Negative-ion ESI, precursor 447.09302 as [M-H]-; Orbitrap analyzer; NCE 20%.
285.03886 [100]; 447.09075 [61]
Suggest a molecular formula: C21H20O11. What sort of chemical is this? Flavonoid glycosides. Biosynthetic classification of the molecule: Shikimates and Phenylpropanoids > Flavonoids. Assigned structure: O=c1cc(-c2ccc(OC3OC(CO)C(O)C(O)C3O)c(O)c2)oc2cc(O)cc(O)c12. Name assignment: luteolin-4'-o-glucoside. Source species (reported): Punica granatum, Pseudognaphalium affine, Phillyrea latifolia, among others.
